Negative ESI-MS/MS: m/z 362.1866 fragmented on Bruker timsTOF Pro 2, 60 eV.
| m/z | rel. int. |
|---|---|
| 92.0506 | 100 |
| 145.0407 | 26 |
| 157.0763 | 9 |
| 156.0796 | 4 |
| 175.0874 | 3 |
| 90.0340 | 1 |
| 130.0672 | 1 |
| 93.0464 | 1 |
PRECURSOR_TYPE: [M-H]-
Give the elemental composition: C22H25N3O2
What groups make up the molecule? amide, aniline nitrogen, benzene ring
Top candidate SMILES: O=C(CNc1cccc2c1CCCC2)Nc1ccccc1C(=O)NC1CC1
